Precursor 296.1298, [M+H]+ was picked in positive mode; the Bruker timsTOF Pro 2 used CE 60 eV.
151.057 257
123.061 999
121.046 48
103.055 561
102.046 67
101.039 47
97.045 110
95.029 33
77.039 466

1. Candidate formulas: C15H18FNO4 (+1.8 ppm), C13H20F3NOS (+2.6 ppm), C13H23F2NS2 (-5.0 ppm), C18H17NO3 (+5.7 ppm), C10H18F5NO3 (+6.2 ppm); 26 CHNOPSFCl formulas within 10 ppm
2. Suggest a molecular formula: C15H18FNO4
3. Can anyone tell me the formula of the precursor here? C15H19FNO4+
4. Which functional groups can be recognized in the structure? carboxylic acid, amide, alcohol, benzene ring, piperidine, aryl fluoride
5. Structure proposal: Cc1cc(C(=O)N2CCC(O)(C(=O)O)CC2)cc(C)c1F
